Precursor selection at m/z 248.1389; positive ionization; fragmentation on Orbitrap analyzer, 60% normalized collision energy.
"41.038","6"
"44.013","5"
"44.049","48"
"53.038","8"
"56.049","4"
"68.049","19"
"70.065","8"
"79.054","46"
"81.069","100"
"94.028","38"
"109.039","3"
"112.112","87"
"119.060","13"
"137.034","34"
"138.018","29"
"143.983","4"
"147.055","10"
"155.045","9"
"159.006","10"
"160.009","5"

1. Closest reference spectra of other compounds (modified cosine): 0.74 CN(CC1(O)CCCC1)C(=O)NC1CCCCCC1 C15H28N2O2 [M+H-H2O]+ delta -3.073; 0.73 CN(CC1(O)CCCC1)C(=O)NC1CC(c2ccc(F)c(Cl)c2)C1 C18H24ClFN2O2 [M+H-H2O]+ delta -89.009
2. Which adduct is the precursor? [M+H-H2O]+
3. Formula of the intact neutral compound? C13H19N3O3
4. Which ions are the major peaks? 112.112 C7H14N+, 94.028 C5H4NO+, 81.069 C6H9+, 79.054 C6H7+, 44.049 C2H6N+
5. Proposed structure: CN(CC1(O)CCCC1)C(=O)c1cc(C(N)=O)c[nH]1
